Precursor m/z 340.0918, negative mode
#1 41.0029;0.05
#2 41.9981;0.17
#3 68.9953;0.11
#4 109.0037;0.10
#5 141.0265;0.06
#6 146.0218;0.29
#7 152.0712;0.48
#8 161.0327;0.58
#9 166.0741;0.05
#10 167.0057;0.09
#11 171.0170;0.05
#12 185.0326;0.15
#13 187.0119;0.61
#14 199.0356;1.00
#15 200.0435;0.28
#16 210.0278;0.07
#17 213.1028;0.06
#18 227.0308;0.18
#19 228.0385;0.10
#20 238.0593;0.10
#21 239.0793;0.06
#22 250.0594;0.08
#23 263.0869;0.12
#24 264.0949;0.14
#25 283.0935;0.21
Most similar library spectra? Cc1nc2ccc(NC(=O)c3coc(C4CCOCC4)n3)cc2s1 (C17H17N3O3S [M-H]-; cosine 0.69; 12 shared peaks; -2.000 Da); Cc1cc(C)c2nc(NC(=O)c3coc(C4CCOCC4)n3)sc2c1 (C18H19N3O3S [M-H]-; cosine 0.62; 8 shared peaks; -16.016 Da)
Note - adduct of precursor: [M-H]-
Possible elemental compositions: C17H18ClF2NO2 (-1.0 ppm), C15H14F3N3O3 (+1.0 ppm), C18H13F2N3O2 (+4.4 ppm); 40 CHNOPSFCl formulas within 5 ppm
Proposed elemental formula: C15H14F3N3O3
Proposed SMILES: O=C(Nc1ccc(C(F)(F)F)nc1)c1coc(C2CCOCC2)n1
MS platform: Orbitrap ID-X
Energy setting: NCE 60%
